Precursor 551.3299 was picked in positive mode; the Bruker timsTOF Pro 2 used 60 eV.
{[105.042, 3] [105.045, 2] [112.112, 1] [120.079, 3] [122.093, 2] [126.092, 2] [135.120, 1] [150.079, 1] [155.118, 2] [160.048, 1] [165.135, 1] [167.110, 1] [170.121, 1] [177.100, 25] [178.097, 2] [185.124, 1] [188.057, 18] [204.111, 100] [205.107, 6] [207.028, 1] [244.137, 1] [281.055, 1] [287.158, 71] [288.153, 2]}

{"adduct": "[2M+Na]+", "formula": "C12H20N6O", "precursor_ion": "C24H40N12NaO2+", "fragments": "287.158 C12H20N6NaO+; 188.057 C8H6N5O+; 177.100 C8H14N2NaO+; 120.079 C6H11NNa+", "smiles": "CCC1CCCN1C(=O)NCc1nnnn1C1CC1", "name": "N-[(1-cyclopropyl-1H-1,2,3,4-tetrazol-5-yl)methyl]-2-ethylpyrrolidine-1-carboxamide"}
